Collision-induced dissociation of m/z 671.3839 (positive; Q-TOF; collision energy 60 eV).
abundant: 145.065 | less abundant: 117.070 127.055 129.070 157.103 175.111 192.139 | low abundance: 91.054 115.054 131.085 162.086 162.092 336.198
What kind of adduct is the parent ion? [2M+H]+. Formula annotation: C22H25NO2. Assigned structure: O=C(NCC1(c2ccccc2)CCOCC1)C1CC1c1ccccc1.
